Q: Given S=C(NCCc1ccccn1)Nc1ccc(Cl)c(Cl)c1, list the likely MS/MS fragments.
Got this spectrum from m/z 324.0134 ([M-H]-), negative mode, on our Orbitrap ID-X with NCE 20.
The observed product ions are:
```
57.975|17
159.972|100
184.967|61
218.955|32
324.012|19
```
